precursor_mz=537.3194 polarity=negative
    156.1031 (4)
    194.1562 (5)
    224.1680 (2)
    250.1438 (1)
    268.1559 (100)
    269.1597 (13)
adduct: [2M-H]-
formula: C14H23NO4
groups: carboxylic acid, amide, piperidine
smiles: O=C(O)CCC1CCCN(C(=O)C2CCCOC2)C1
instrument: Bruker timsTOF Pro 2
collision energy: stepped 20/40/60 eV
ccs: 227.3
